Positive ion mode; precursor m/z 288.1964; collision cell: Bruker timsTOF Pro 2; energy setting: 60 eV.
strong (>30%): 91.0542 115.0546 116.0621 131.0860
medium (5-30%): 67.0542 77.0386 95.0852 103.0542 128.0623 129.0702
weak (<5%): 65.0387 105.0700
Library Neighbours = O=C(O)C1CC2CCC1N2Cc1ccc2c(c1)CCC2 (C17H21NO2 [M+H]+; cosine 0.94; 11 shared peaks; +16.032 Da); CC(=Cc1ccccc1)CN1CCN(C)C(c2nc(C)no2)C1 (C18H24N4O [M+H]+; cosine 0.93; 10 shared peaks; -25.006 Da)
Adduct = [M+H]+
Formula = C18H25NO2
Precursor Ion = C18H26NO2+
Groups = amide, alcohol, benzene ring, piperidine
Smiles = C1CN(C(=O)Cc2cccc(C3CC3)c2)C(C)CC1CO
